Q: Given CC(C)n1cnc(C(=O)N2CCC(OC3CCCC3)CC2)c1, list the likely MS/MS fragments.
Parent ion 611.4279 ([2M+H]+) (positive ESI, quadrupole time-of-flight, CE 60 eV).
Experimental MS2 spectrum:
137.0712 (100)[C7H9N2O+] 220.1446 (46)[C12H18N3O+] 306.2195 (21)[C17H28N3O2+] 238.1547 (7)[C12H20N3O2+] 166.1016 (3) 95.0218 (3).
